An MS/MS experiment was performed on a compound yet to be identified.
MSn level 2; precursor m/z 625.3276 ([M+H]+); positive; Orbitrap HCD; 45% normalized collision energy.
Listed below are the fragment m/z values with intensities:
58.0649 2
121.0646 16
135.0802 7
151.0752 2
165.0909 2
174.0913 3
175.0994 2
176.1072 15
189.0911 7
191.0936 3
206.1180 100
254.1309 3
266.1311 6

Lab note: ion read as [M+H]+, so M = 625.3276 - 1.0073 = 624.3203 Da.
5 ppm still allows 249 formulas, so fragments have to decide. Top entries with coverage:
C31H44N8O4S -0.5 ppm, 100%
C23H48N10O6S2 +0.6 ppm, 100%
C25H43F3N8O7 -0.6 ppm, 100%
C38H44N2O6 +0.6 ppm, 100%
Tie-break: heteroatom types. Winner C38H44N2O6 (+0.6 ppm, RDBE 18); runner-up C31H44N8O4S needs more element kinds.
Assign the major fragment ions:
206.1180 C12H16NO2+, loss of C26H29NO4
189.0911 C12H13O2+, loss of C26H32N2O4
176.1072 C11H14NO+, loss of C27H31NO5
135.0802 C9H11O+, loss of C29H34N2O5
121.0646 C8H9O+, loss of C30H36N2O5; methoxybenzyl
Substructure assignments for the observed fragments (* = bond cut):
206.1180 *C1c2cc(OC)c(OC)cc2CCN1C
135.0802 *C(*)Cc1ccc(OC)cc1
121.0646 *Cc1ccc(OC)cc1
Annotated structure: Neferine (C38H44N2O6), N1(C)CCc2cc(OC)c(Oc3cc(CC4c5cc(OC)c(OC)cc5CCN4C)ccc3O)cc2C1Cc1ccc(OC)cc1
Superclass/class: Isoquinolines and derivatives / Benzylisoquinolines
Identify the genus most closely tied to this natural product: Nelumbo
